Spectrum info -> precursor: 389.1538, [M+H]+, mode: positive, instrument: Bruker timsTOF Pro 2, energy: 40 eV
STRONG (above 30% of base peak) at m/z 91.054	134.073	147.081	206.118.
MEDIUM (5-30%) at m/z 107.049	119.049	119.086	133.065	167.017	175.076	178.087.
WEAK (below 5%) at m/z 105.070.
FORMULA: C20H24N2O4S
PRECURSOR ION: C20H25N2O4S+
SMILES: CCC(NC(=O)c1cc2c(s1)CCOC2)c1ccccc1OCC(=O)NC
